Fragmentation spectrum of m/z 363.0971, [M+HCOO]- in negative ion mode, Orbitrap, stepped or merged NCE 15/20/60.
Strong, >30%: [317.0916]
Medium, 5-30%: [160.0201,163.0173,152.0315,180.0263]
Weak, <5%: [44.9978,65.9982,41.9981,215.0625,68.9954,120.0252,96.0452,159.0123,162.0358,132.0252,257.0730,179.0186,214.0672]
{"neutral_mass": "318.0991", "precursor_ion": "C15H15F4N2O4-", "fragments": "317.0916 C14H13F4N2O2-, 180.0263 C9H4F2NO-, 163.0173 C7H3F4-, 160.0201 C9H3FNO-, 152.0315 C8H4F2N-", "neutral_losses": "CH2O2 (formic acid from the adduct) to 317.0916", "diagnostic_ions": "41.9981 = cyanate", "formula": "C14H14F4N2O2", "rdbe": "7", "groups": "amide, lactam, benzene ring, trifluoromethyl, aryl fluoride", "smiles": "C1(C(=O)NCc2ccc(F)cc2C(F)(F)F)CCCC(=O)N1"}
